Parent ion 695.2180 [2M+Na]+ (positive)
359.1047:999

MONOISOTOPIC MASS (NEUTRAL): 336.1144
Molecular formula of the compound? C16H20N2O4S
Which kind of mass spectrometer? Bruker timsTOF Pro 2
CE: 20/40/60 eV combined
CCS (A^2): 252.4
